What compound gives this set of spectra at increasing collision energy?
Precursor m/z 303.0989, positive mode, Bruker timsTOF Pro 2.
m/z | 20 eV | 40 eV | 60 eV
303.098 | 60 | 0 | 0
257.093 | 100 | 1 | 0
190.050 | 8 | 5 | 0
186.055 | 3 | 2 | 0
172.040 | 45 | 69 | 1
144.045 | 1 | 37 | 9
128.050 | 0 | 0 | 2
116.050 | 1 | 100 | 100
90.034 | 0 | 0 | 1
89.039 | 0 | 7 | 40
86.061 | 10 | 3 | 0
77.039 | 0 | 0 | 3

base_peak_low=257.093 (C14H13N2O3+); base_peak_high=116.050 (C8H6N+)
{"adduct": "[M+H]+", "formula": "C15H14N2O5", "smiles": "O=C(O)C1CN(C(=O)c2coc(-c3ccccc3)n2)CCO1"}
